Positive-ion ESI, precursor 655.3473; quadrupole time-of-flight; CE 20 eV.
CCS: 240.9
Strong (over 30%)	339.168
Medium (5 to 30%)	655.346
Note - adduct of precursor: [2M+Na]+. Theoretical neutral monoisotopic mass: 316.1787. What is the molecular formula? C18H24N2O3.
